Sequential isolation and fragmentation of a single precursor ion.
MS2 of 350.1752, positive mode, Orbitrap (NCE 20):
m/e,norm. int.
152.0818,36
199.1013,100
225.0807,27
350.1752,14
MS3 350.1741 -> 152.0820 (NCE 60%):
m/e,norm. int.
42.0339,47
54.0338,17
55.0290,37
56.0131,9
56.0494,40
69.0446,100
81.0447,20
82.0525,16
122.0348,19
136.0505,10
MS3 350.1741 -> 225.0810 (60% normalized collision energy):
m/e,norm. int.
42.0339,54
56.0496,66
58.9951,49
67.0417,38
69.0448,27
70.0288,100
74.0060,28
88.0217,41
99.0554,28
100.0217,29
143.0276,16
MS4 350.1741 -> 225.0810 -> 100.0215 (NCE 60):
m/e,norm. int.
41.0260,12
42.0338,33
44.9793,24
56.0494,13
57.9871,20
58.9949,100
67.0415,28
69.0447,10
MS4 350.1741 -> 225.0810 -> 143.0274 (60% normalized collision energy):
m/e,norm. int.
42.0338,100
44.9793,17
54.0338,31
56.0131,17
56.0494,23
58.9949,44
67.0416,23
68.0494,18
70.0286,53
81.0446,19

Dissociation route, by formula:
C15H24N7OS+ -(C8H14N4S)-> C7H10N3O+
C15H24N7OS+ -(C6H11N3)-> C9H13N4OS+
adduct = [M+H]+
formula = C15H23N7OS
smiles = CCc1nsc(N2CCN(C(=O)Nc3cn(C)nc3CC)CC2)n1
